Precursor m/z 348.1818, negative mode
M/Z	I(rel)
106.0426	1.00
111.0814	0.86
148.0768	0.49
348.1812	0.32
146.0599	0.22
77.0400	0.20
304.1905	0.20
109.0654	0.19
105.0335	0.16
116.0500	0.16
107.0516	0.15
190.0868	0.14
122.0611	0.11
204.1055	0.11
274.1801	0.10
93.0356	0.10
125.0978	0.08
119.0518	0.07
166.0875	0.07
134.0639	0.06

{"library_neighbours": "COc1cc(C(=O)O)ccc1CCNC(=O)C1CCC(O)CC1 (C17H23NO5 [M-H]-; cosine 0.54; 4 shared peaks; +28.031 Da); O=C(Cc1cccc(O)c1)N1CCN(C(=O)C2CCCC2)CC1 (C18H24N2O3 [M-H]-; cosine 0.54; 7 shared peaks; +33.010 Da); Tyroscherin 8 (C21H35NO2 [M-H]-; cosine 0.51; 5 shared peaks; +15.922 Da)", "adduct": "[M-H]-", "candidate_formulas": "C19H27NO5 (+0.4 ppm), C20H23N5O (-3.4 ppm), C17H24FN5O2 (-6.7 ppm), C14H25F2N5O3 (-9.9 ppm); 32 CHNOPSFCl formulas within 10 ppm", "formula": "C19H27NO5", "fragments": "148.0768 C9H10NO-; 146.0599 C9H8NO-; 111.0814 C7H11O-; 106.0426 C7H6O-; 77.0400 C6H5-", "smiles": "COc1ccc(C(=O)O)cc1CN1CCOCC1CC1CCOCC1", "name": "4-methoxy-3-({3-[(oxan-4-yl)methyl]morpholin-4-yl}methyl)benzoic acid", "instrument": "Bruker timsTOF Pro 2", "collision_energy": "40 eV", "ccs": "186.7"}
